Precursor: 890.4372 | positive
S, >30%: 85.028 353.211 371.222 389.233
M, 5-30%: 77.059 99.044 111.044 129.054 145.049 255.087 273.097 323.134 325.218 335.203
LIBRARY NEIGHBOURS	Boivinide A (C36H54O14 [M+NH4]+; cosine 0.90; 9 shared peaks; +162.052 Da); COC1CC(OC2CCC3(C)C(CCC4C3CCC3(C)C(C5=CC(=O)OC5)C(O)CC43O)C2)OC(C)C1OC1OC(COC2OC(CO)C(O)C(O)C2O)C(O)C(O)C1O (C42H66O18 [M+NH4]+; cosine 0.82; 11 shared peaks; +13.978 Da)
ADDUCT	[M+NH4]+
NEUTRAL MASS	872.4042
FORMULA	C42H64O19
CLASS	Steroid lactones
NP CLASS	Terpenoids; Steroids; Cardenolides
GROUPS	lactone; aldehyde; alcohol; methoxy; glycoside; steroid-type tetracycle
SMILES	COC1C(O)C(OC2CCC3(C=O)C(CCC4C3CCC3(C)C(C5=CC(=O)OC5)CCC43O)C2)OC(C)C1OC1OC(COC2OC(CO)C(O)C(O)C2O)C(O)C(O)C1O
NAME	Thevetin A
MAIN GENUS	Thevetia
INSTRUMENT	Orbitrap ID-X
COLLISION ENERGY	NCE 20%
